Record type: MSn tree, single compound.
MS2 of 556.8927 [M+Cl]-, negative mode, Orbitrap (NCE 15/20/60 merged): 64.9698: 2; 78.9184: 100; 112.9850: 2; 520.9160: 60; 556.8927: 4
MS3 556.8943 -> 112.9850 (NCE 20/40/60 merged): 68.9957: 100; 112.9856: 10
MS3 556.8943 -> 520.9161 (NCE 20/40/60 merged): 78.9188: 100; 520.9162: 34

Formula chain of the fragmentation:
C20H16Br2ClN2O3S- -(ClH)-> C20H15Br2N2O3S-
State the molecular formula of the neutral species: C20H16Br2N2O3S. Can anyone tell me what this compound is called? RS-1. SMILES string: O=C(Nc1ccc(Br)cc1)c1ccc(Br)c(S(=O)(=O)NCc2ccccc2)c1.
